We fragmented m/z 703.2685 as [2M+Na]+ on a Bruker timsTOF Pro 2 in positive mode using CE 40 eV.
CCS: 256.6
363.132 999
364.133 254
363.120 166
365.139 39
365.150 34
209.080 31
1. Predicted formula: C17H19F3N2O2
